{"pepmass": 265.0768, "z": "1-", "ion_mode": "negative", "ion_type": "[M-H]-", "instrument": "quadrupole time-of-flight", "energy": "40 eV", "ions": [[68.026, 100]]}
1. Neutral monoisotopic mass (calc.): 266.0837
2. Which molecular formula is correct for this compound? C11H14N4O2S
3. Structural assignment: CC(Cn1cncn1)NS(=O)(=O)c1ccccc1
